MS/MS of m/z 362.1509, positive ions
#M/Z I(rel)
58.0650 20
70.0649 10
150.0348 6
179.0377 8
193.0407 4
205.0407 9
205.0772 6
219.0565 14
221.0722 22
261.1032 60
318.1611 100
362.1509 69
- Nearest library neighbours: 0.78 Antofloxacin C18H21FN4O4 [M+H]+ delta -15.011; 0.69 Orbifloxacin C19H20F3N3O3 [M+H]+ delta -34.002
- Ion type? [M+H]+
- Based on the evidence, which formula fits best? C18H20FN3O4
- Neutral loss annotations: CO2 (carbon dioxide) to 318.1611
- DBE: 10
- Class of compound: Quinoline carboxylic acids
- Report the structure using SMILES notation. CC1COc2c(N3CCN(C)CC3)c(F)cc3c(=O)c(C(=O)O)cn1c23
- Proposed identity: Levofloxacin
- Literature-reported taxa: Streptomyces hygroscopicus
- Instrument: Orbitrap ID-X, MSn scans merged into one pseudo-MS2
- CE: merged NCE 20/30/40/60
